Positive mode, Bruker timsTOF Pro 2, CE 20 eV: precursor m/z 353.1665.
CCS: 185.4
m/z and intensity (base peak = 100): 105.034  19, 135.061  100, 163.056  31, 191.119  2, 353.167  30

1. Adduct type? [M+H]+
2. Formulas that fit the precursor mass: C14H26F5O2P (+0.5 ppm), C21H21FN2O2 (+1.5 ppm), C14H29N2O4PS (+1.9 ppm); 59 CHNOPSFCl formulas within 10 ppm
3. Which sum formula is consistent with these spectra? C21H21FN2O2
4. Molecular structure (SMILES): O=C(c1ccccc1)N1CCN(C(=O)C2(c3ccc(F)cc3)CC2)CC1
